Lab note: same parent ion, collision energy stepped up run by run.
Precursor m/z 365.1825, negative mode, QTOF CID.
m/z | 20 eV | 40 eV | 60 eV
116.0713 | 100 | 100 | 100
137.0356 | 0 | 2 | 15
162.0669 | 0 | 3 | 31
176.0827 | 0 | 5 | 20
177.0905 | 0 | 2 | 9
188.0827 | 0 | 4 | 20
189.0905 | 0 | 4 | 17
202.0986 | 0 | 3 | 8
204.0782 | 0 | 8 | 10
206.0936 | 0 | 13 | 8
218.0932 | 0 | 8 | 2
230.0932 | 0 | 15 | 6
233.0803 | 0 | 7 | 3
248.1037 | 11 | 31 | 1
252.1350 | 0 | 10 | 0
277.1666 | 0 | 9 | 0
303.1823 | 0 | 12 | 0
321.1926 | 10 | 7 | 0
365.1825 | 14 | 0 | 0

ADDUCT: [M-H]-
FRAGMENTS: 303.1823 C16H23N4O2-; 252.1350 C12H18N3O3-; 248.1037 C12H14N3O3-; 230.0932 C12H12N3O2-; 206.0936 C10H12N3O2-; 188.0827 C10H10N3O-; 176.0827 C9H10N3O-; 162.0669 C8H8N3O-
FORMULA: C17H26N4O5
NAME: 2-{3-[4-methyl-2-(morpholin-4-yl)-6-oxo-1,6-dihydropyrimidin-5-yl]-N-propylpropanamido}acetic acid
SMILES: CCCN(CC(=O)O)C(=O)CCc1c(C)nc(N2CCOCC2)[nH]c1=O
